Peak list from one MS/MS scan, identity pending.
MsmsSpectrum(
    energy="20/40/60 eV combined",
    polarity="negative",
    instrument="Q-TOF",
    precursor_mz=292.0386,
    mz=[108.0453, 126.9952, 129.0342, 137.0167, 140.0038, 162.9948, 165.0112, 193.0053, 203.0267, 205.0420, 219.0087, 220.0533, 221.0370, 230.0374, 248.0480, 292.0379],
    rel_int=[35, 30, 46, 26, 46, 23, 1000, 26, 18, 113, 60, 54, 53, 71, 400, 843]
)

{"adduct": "[M-H]-", "formula": "C14H12ClNO4", "smiles": "c12ccc(Cl)cc1C=C(C(=O)NC1(C(=O)O)CC1)CO2"}
